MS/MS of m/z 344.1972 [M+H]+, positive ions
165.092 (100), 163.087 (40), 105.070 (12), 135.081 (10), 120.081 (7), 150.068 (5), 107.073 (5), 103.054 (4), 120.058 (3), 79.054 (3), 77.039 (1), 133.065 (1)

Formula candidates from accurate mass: C19H25N3O3 (+1.0 ppm), C11H29N5O5S (+2.9 ppm), C11H30ClN7OS (-6.4 ppm), C12H30N3O6P (+7.9 ppm), C11H26FN5O6 (+9.4 ppm); 38 CHNOPSFCl formulas within 10 ppm
Anyone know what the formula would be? C19H25N3O3
Name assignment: 3-[1-(2,4-dimethoxyphenyl)ethyl]-1-[2-(6-methylpyridin-3-yl)ethyl]urea
Annotation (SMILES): COc1ccc(C(C)NC(=O)NCCc2ccc(C)nc2)c(OC)c1
Which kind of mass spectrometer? Bruker timsTOF Pro 2
Energy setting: 40 eV
Collision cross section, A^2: 174.2
